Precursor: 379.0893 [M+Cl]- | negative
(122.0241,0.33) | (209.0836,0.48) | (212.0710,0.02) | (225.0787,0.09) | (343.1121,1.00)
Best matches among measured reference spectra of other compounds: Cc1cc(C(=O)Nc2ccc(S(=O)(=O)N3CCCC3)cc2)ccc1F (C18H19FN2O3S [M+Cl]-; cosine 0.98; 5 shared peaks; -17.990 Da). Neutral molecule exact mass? 344.1195. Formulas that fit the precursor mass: C11H20N8OS2 (-0.7 ppm), C12H19F3N2O6 (+1.1 ppm), C18H20N2O3S (+1.3 ppm); 41 CHNOPSFCl formulas within 5 ppm. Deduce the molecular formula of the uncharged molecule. C18H20N2O3S. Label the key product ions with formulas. 343.1121 C18H19N2O3S-. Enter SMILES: Cc1cccc(C(=O)Nc2ccc(S(=O)(=O)N3CCCC3)cc2)c1. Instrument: Orbitrap ID-X. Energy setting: stepped or merged NCE 15/20/60.
